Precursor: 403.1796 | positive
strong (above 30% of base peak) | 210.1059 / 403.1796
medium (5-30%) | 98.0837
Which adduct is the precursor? [M+H]+. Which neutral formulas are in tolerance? C20H26N4O3S (-0.6 ppm), C19H34Cl2F2S (-0.8 ppm), C12H25ClF6N6 (-2.5 ppm), C13H32ClN6O2PS (-2.6 ppm), C20H29ClF2N2S (+3.8 ppm); 58 CHNOPSFCl formulas within 5 ppm. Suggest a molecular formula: C20H26N4O3S. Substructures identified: ester; amide; tertiary amine; benzene ring; piperazine; thiazole. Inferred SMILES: c1(NC(=O)CN2CCN(Cc3csc(C)n3)CC2)ccccc1C(=O)OCC. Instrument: Orbitrap ID-X. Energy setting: NCE 20%.
